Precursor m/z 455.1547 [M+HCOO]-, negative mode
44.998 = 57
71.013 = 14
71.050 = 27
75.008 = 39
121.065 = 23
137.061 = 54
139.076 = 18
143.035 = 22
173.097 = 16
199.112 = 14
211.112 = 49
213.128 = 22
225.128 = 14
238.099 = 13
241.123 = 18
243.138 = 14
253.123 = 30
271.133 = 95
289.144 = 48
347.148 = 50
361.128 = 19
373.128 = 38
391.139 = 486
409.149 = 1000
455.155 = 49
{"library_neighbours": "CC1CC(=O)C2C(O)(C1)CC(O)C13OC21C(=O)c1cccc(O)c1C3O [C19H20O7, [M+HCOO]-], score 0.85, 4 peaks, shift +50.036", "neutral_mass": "410.1577", "candidate_formulas": "C11H23ClF4N8O2 (-0.9 ppm), C20H26O9 (-2.9 ppm), C15H23N8O4P (-3.6 ppm), C13H26N6O7S (-4.6 ppm), C18H26ClF3N2O3 (-4.7 ppm); 78 CHNOPSFCl formulas within 5 ppm", "formula": "C20H26O9", "neutral_losses": "CH2O2 (formic acid from the adduct) to 409.149", "class": "Lipids and lipid-like molecules > Prenol lipids > Terpene lactones", "smiles": "CC1=CC(=O)C(O)C2(C)C1CC1OC(=O)C(O)C3(O)C4(C)OCC13C2C(O)C4O", "name": "Bruceine D", "reported_from": "Brucea javanica, Samadera indica and others", "instrument": "Orbitrap ID-X", "collision_energy": "merged NCE 15/20/60"}
